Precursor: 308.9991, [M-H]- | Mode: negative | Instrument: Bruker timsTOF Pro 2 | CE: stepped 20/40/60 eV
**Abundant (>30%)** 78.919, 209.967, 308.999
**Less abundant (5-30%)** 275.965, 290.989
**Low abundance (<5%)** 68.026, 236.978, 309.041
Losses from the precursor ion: H2O (water) to 290.989. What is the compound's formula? C11H11BrN4O2. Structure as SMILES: COCC(=O)Nc1cc(Br)ccc1-n1cncn1.
